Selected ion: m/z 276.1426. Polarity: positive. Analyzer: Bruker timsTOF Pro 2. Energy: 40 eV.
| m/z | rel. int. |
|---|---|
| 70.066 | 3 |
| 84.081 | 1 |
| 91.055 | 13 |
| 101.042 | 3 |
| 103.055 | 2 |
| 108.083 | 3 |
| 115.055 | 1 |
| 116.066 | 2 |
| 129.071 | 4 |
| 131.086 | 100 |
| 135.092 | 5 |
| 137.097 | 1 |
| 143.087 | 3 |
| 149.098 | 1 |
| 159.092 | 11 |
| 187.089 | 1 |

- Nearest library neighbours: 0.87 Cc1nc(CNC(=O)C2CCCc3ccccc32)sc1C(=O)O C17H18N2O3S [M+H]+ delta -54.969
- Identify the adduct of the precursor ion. [M+H-H2O]+
- Empirical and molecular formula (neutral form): C16H23NO2S
- Assigned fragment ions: 131.086 C10H11+; 129.071 C10H9+; 101.042 C5H9S+; 91.055 C7H7+
- Hallmark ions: 91.055 = benzyl/tropylium
- Candidate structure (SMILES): CSCC(C)(O)CNC(=O)C1CCCc2ccccc21
